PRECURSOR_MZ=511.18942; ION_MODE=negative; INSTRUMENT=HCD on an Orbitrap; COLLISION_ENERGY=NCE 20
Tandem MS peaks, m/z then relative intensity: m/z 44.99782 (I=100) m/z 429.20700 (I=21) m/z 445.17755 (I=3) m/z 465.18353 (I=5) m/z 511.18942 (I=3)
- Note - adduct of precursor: [M+HCOO]-
- Formula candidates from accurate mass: C18H29ClF2N6O4 (+1.1 ppm), C13H33Cl2FN10OS (-1.8 ppm), C25H32ClFO5 (-2.2 ppm), C24H29F3N2O2S (+2.2 ppm), C24H32F2N2OS2 (-2.6 ppm); 124 CHNOPSFCl formulas within 5 ppm
- Deduce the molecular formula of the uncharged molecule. C25H32ClFO5
- Write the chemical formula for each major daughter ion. 465.18353 C25H31ClFO5-, 445.17755 C25H30ClO5-, 429.20700 C25H30FO5-, 44.99782 CHO2-
- Which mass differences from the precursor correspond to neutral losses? CH2O2 (formic acid from the adduct) to 465.18353
- Compound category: Steroids and steroid derivatives / Pregnane steroids
- Name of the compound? Clobetasol propionate
- Molecular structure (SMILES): CCC(=O)OC1(C(=O)CCl)C(C)CC2C3CCC4=CC(=O)C=CC4(C)C3(F)C(O)CC21C
